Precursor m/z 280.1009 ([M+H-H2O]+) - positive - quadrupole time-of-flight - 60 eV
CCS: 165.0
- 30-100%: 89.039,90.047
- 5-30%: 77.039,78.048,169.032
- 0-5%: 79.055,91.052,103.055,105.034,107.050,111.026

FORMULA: C14H19NO4S
PRECURSOR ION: C14H18NO3S+
DIAGNOSTIC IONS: 77.039 = phenyl
SMILES: CC(O)(C(=O)NCc1cccc(S(C)(=O)=O)c1)C1CC1
